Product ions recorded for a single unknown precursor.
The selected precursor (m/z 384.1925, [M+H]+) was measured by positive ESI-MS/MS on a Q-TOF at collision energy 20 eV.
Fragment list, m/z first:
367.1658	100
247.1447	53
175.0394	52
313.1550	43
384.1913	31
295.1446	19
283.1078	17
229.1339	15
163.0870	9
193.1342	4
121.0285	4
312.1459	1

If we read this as [M+H]+, the neutral should be 384.1925 - 1.0073 = 383.1852 Da.
Only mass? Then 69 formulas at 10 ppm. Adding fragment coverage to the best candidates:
C14H25N9O2S +0.1 ppm, 100%
C21H25N3O4 +1.9 ppm, 100%
C19H30NO5P -2.4 ppm, 100%
C16H26ClN7O2 +4.1 ppm, 100%
C15H26N7O3P +4.6 ppm, 100%
Rather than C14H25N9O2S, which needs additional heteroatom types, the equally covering C21H25N3O4 is selected (+1.9 ppm, RDBE 11).
The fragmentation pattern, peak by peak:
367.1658 C21H23N2O4+, loss of ammonia (H3N)
313.1550 C18H21N2O3+, loss of C3H5NO
295.1446 C18H19N2O2+, loss of C3H7NO2
283.1078 C16H15N2O3+, loss of C5H11NO
247.1447 C14H19N2O2+, loss of C7H7NO2
229.1339 C14H17N2O+, loss of C7H9NO3
175.0394 C10H7O3+, loss of C11H19N3O
Which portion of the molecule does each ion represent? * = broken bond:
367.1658 *C(=O)c1ccccc1OCCC(=O)Nc1ccc(NC2CCOCC2)cc1
283.1078 *c1ccc(NC(=O)CCOc2ccccc2C(N)=O)cc1
247.1447 *CCC(=O)Nc1ccc(NC2CCOCC2)cc1
175.0394 *C(=O)CCOc1ccccc1C(*)=O
Pretty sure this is 2-[2-({4-[(oxan-4-yl)amino]phenyl}carbamoyl)ethoxy]benzamide, C21H25N3O4, SMILES NC(=O)c1ccccc1OCCC(=O)Nc1ccc(NC2CCOCC2)cc1.
